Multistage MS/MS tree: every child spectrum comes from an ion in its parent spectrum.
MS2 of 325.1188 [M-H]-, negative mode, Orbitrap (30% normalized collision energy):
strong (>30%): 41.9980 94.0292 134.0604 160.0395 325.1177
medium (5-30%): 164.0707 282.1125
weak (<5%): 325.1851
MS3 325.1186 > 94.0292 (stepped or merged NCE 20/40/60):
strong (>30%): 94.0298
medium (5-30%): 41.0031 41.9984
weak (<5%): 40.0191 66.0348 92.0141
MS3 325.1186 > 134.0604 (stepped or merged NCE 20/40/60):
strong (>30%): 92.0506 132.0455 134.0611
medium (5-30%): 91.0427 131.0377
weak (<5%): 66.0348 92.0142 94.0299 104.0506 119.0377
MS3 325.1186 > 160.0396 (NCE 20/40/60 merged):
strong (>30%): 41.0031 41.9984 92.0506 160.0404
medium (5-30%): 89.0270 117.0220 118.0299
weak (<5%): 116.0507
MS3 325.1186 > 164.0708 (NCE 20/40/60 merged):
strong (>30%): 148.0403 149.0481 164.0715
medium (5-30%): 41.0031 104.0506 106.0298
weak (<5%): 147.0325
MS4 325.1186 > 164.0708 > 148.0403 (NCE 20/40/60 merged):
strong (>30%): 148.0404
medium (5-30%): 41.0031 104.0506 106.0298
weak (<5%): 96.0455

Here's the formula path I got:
C18H17N2O4- -(C13H13NO3)-> C5H4NO-
C18H17N2O4- -(C10H9NO3)-> C8H8NO-
C18H17N2O4- -(C9H11NO2)-> C9H6NO2-
C18H17N2O4- -(C9H7NO2)-> C9H10NO2- -(CH4)-> C8H6NO2-
Molecular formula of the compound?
C18H18N2O4
Proposed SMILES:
COc1cc(=O)n2c(c1C(=O)Nc1ccc(C(C)=O)cc1)CCC2
